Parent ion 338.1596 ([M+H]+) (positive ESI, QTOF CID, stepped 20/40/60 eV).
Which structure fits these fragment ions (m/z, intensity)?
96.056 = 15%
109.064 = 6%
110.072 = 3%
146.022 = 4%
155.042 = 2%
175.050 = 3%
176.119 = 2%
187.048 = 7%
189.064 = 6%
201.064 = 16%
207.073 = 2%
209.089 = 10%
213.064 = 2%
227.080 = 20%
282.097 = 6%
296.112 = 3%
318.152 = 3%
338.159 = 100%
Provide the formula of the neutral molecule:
C16H18F3N5
Report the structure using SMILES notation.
FC(F)(F)c1cccc(N2CCC(c3nncn3C3CC3)CC2)n1
